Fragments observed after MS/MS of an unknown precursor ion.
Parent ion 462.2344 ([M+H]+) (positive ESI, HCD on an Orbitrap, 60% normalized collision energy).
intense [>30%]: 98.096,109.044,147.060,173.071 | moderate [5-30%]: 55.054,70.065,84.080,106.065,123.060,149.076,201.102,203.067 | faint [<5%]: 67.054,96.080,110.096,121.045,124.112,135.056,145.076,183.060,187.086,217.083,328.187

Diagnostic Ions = 109.044 = fluorobenzyl, 84.080 = tetrahydropyridinium (piperidine type)
Formula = C28H29F2N3O
Class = Diphenylmethanes
Smiles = O=c1[nH]c2ccccc2n1C1CCN(CCCC(c2ccc(F)cc2)c2ccc(F)cc2)CC1
Name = pimozide
